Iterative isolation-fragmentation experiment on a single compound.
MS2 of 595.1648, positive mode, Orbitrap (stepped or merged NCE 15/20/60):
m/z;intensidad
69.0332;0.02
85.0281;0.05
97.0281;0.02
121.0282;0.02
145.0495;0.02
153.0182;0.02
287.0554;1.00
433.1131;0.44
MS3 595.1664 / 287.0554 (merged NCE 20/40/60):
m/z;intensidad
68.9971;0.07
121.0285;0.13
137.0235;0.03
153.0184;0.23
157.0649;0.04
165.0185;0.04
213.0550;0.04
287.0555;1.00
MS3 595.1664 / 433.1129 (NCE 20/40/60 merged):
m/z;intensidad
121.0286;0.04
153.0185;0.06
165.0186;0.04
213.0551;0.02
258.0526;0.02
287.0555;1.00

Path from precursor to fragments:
C27H31O15+, minus C12H20O9 gives C15H11O6+
C27H31O15+, minus C6H10O5 gives C21H21O10+
adduct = [M+H]+
formula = C27H30O15
np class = Shikimates and Phenylpropanoids; Flavonoids
smiles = CC1OC(Oc2cc(O)c3c(=O)c(OC4OC(CO)C(O)C(O)C4O)c(-c4ccc(O)cc4)oc3c2)C(O)C(O)C1O
